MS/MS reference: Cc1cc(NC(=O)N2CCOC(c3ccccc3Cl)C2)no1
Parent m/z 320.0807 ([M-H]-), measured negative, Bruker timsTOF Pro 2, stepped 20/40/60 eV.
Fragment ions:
66.0357 4
82.0302 6
84.0461 39
96.0333 5
97.0409 30
125.0157 8
141.0105 2
153.0108 8
166.0436 14
196.0538 100
320.0810 78
